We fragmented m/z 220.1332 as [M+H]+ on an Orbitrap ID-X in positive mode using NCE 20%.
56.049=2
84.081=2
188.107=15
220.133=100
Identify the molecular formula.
C13H17NO2
Major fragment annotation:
188.107 C12H14NO+
Substructure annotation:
ester; methoxy; secondary amine; benzene ring; piperidine
Give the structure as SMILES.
COC(=O)c1cccc(C2CCNCC2)c1
